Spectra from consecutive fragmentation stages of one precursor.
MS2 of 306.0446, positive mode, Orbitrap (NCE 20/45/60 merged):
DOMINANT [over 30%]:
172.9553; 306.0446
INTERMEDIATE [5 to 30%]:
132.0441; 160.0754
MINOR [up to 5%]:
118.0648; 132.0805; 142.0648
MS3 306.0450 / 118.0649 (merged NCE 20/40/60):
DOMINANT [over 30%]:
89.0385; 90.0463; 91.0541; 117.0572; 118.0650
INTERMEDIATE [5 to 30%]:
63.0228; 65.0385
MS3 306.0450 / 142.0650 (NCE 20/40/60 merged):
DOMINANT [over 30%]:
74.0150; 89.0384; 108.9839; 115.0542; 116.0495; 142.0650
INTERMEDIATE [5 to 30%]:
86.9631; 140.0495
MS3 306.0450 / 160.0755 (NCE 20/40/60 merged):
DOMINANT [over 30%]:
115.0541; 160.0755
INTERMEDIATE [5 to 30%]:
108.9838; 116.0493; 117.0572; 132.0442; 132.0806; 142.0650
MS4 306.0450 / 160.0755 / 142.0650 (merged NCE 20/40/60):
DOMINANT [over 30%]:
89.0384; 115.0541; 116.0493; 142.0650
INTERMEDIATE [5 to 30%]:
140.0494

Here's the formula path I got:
C16H14Cl2NO+, minus C8H6Cl2O gives C8H8N+
C16H14Cl2NO+, minus C6H6Cl2O gives C10H8N+
C16H14Cl2NO+, minus C6H4Cl2 gives C10H10NO+, minus H2O gives C10H8N+
{"adduct": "[M+H]+", "formula": "C16H13Cl2NO", "smiles": "O=C(c1c(Cl)cccc1Cl)N1CCCc2ccccc21"}
